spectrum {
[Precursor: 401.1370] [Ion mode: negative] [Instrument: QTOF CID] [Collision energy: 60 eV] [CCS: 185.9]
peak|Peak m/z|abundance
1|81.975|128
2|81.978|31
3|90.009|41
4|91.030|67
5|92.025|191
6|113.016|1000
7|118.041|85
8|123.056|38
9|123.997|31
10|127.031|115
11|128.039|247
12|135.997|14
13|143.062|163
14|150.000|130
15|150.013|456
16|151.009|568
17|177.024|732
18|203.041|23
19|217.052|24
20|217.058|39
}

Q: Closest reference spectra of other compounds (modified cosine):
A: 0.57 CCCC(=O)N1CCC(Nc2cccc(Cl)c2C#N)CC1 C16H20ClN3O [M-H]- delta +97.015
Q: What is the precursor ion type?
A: [M-H]-
Q: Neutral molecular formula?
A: C16H21F3N6OS
Q: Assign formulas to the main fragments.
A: 177.024 C7H5N4S-, 151.009 C5H3N4S-, 150.013 C6H4N3S-
Q: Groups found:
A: amide, tertiary amine, thiazole, pyrimidine, trifluoromethyl
Q: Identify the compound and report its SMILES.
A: CC(C(=O)NCC1CC(Nc2ncnc3scnc23)C1)N(C)CC(F)(F)F
